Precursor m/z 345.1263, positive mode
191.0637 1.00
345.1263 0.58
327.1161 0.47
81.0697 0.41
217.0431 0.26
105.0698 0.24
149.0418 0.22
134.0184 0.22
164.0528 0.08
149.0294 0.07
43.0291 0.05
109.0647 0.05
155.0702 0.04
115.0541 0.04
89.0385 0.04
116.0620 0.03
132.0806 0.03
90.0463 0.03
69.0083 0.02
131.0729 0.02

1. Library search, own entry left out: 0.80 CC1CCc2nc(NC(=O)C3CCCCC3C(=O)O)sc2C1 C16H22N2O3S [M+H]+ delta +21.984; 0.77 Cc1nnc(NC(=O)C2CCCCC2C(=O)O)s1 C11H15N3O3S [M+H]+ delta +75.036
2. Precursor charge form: [M+H]+
3. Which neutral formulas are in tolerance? C18H20N2O3S (-1.3 ppm), C12H21N6O2PS (+1.7 ppm), C18H17F5O (-2.7 ppm), C18H23ClF2S (+3.8 ppm); 40 CHNOPSFCl formulas within 5 ppm
4. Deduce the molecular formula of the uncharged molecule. C18H20N2O3S
5. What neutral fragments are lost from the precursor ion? H2O (water) to 327.1161
6. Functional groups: carboxylic acid, amide, benzene ring, thiazole
7. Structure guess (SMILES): Cc1ccc(-c2csc(NC(=O)C3CCCCC3C(=O)O)n2)cc1
8. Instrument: Orbitrap ID-X, MSn scans merged into one pseudo-MS2
9. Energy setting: NCE 20/30/40/60 merged
